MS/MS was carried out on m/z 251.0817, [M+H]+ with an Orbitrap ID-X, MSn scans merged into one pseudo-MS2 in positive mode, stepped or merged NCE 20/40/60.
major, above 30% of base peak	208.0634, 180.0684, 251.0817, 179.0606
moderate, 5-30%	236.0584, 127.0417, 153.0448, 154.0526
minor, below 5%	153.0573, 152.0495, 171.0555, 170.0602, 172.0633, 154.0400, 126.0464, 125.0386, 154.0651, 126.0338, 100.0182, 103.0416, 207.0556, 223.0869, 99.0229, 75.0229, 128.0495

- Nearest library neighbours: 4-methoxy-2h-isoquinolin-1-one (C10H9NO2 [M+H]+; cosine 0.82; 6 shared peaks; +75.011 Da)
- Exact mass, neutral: 250.0742
- Formula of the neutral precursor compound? C15H10N2O2
- Formula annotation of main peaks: 236.0584 C14H8N2O2+, 208.0634 C13H8N2O+
- Neutral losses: CH3 (a methyl radical) to 236.0584
- Unsaturation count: 12
- From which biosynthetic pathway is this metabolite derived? Alkaloids > Tryptophan alkaloids > Carboline alkaloids
- In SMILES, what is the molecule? c12ccc(OC)cc1n1c(=O)ccc3nccc2c31
- State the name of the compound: 9-Methoxycanthin-6-one
